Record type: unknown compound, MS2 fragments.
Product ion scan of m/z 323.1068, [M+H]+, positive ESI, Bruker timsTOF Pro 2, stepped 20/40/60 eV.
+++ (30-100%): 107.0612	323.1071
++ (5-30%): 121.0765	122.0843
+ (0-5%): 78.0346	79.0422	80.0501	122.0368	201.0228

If [M+H]+ is correct, the neutral compound is 323.1068 - 1.0073 = 322.0995 Da.
Got 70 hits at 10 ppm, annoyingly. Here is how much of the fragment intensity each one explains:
C16H14N6S -1.7 ppm, 100%
C13H12F2N6O2 +1.7 ppm, 100%
C15H18N2O4S +2.5 ppm, 100%
C18H15ClN4 +3.1 ppm, 100%
C11H18N2O9 -5.3 ppm, 100%
Both C15H18N2O4S and C16H14N6S account for the product ions equally. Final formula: C15H18N2O4S (+2.5 ppm, RDBE 8).
Observed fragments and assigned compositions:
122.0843 C7H10N2+, loss of C8H9O4S
122.0368 C7H6O2+, loss of C8H13N2O2S
121.0765 C7H9N2+, loss of C8H10O4S
107.0612 C6H7N2+, loss of C9H12O4S
80.0501 C5H6N+, loss of C10H13NO4S
Which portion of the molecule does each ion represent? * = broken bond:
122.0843 *N(CC)c1cccnc1
121.0765 *N(CC)c1cccnc1
107.0612 *CN(*)c1cccnc1
80.0501 *c1cccnc1
Solution: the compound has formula C15H18N2O4S and SMILES CCN(c1cccnc1)S(=O)(=O)c1cccc(OC)c1OC.
